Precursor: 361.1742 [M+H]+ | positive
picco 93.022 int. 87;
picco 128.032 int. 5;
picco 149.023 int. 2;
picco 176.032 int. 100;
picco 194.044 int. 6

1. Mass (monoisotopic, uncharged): 360.1661
2. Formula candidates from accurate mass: C14H24F4N2O4 (-0.8 ppm), C17H23F3N2O3 (+2.3 ppm), C19H24N2O5 (-4.4 ppm), C11H24F3N6O2P (+5.2 ppm), C13H19F3N8O (+9.8 ppm); 69 CHNOPSFCl formulas within 10 ppm
3. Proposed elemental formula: C17H23F3N2O3
4. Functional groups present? amide; pyridine; trifluoromethyl
5. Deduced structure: CCCOC1CCCN(C(=O)c2cccc(OCC(F)(F)F)n2)CC1
6. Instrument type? Bruker timsTOF Pro 2
7. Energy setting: 60 eV
8. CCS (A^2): 177.0
